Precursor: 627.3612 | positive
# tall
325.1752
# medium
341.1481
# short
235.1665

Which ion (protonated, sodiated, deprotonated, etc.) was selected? [2M+Na]+
Monoisotopic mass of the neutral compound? 302.1855
Molecular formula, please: C15H22N6O
Any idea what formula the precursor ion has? C30H44N12NaO2+
Structure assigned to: 1-[(2S)-2-[(1H-1,2,3-triazol-1-yl)methyl]pyrrolidin-1-yl]-2-(1,3,5-trimethyl-1H-pyrazol-4-yl)ethan-1-one
Compound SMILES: Cc1nn(C)c(C)c1CC(=O)N1CCCC1Cn1ccnn1
Which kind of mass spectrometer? Bruker timsTOF Pro 2
Energy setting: stepped 20/40/60 eV
CCS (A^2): 229.5
